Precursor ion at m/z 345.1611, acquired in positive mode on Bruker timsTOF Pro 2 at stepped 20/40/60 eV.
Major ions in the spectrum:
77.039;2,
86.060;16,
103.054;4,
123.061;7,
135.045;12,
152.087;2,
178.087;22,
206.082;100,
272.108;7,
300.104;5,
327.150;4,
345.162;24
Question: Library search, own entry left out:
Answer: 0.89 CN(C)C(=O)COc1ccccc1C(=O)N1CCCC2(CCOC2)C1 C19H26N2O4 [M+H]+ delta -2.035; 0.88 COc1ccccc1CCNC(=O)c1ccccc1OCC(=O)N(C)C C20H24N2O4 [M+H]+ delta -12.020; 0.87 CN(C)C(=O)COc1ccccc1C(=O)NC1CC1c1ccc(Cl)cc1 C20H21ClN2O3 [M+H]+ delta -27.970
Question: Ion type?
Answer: [M+H]+
Question: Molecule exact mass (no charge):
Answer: 344.1536
Question: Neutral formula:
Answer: C19H21FN2O3
Question: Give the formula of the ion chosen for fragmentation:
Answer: C19H22FN2O3+
Question: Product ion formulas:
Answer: 206.082 C11H12NO3+; 178.087 C10H12NO2+; 86.060 C4H8NO+
Question: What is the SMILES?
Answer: CN(C)C(=O)COc1ccccc1C(=O)NCCc1cccc(F)c1
Question: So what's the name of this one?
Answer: 2-[(dimethylcarbamoyl)methoxy]-N-[2-(3-fluorophenyl)ethyl]benzamide
